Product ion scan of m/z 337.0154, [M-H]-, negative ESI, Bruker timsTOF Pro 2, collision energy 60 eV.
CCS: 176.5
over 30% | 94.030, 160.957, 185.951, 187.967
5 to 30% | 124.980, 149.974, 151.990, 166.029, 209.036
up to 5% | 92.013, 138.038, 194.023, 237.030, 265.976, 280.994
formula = C15H12Cl2N2O3
smiles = O=C(NC1CCOc2c1ccc(Cl)c2Cl)c1cccc(=O)[nH]1
name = N-(7,8-dichloro-3,4-dihydro-2H-1-benzopyran-4-yl)-6-oxo-1,6-dihydropyridine-2-carboxamide
